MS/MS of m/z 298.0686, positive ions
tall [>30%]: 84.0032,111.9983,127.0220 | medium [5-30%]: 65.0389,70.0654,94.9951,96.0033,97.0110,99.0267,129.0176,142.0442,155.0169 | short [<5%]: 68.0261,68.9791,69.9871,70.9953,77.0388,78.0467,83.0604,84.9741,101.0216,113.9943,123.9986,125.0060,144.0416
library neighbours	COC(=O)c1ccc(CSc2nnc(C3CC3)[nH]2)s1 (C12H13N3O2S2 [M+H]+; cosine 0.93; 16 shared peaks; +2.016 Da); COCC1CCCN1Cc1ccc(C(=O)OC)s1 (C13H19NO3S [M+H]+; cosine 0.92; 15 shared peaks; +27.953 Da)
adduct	[M+H]+
candidate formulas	C10H16ClNO7 (-0.7 ppm), C8H12FN3O8 (+1.6 ppm), C12H15N3O2S2 (+2.5 ppm), C16H11NO5 (-8.1 ppm); 51 CHNOPSFCl formulas within 10 ppm
formula	C12H15N3O2S2
fragments	155.0169 C7H7O2S+; 142.0442 C5H8N3S+; 127.0220 C6H7OS+; 99.0267 C5H7S+; 97.0110 C5H5S+; 96.0033 C5H4S+; 94.9951 C5H3S+; 84.0032 C4H4S+
smiles	CCc1nnc(SCc2ccc(C(=O)OC)s2)n1C
instrument	Bruker timsTOF Pro 2
collision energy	60 eV
ccs	162.8
